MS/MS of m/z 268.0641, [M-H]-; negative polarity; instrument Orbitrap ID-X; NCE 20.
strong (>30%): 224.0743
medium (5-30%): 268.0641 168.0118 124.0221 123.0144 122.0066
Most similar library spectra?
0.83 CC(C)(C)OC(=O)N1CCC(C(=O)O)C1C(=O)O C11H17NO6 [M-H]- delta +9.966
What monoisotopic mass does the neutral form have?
269.0722
Which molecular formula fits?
C12H15NO4S
What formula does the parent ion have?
C12H14NO4S-
Which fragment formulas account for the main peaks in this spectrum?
224.0743 C11H14NO2S-; 168.0118 C7H6NO2S-; 124.0221 C6H6NS-
Annotation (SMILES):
CC(C)(C)OC(=O)N1CCc2sc(C(=O)O)cc21
